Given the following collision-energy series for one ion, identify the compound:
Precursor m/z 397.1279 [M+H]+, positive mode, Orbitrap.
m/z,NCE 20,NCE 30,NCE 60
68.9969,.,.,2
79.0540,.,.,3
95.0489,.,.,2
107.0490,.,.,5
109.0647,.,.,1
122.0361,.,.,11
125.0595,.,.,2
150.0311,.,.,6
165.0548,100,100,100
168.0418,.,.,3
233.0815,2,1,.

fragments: 165.0548 C9H9O3+, 122.0361 C7H6O2+
formula: C22H20O7
smiles: c1(C(=O)OC2(C)C(=O)C=C3C=C(C=CC)OC=C3C2=O)c(C)cc(O)cc1OC
name: [7-methyl-6,8-dioxo-3-[(E)-prop-1-enyl]isochromen-7-yl] 4-hydroxy-2-methoxy-6-methylbenzoate
